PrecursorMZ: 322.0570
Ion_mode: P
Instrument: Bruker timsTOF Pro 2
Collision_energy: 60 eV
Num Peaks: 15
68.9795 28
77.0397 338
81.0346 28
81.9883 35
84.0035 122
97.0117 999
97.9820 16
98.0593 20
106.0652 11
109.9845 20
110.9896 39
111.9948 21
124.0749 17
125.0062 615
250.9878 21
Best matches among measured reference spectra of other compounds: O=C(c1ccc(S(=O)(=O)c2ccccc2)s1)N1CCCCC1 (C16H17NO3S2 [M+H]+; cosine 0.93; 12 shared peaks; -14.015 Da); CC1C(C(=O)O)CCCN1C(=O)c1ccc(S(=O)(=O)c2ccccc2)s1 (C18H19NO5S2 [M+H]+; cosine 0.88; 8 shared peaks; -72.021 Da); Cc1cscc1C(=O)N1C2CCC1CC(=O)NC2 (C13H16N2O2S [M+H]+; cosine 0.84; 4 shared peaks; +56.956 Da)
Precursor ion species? [M+H]+
What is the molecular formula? C15H15NO3S2
Assign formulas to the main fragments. 125.0062 C6H5OS+; 97.0117 C5H5S+; 77.0397 C6H5+
Unsaturation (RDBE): 9
Which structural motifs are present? amide, sulfone, benzene ring, pyrrolidine, thiophene
Compound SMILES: O=C(c1ccc(S(=O)(=O)c2ccccc2)s1)N1CCCC1
